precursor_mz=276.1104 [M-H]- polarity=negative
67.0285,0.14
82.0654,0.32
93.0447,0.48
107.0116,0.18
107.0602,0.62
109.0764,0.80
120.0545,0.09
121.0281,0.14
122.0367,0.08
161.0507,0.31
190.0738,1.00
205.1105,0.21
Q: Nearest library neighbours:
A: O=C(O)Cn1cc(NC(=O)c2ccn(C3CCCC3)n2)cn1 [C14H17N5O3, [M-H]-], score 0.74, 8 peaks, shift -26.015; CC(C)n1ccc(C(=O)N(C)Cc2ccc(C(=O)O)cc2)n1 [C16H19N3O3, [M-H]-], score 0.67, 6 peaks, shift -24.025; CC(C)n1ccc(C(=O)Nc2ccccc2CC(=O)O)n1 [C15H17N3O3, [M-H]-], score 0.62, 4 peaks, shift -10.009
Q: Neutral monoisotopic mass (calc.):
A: 277.1175
Q: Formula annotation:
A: C12H15N5O3
Q: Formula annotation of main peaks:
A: 190.0738 C8H8N5O-; 109.0764 C6H9N2-; 107.0602 C6H7N2-
Q: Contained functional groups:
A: carboxylic acid; amide; pyrazole
Q: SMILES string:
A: CC(C)n1ccc(C(=O)Nc2cnn(CC(=O)O)c2)n1
Q: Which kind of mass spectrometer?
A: Bruker timsTOF Pro 2
Q: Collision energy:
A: 40 eV
Q: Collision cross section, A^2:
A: 246.3
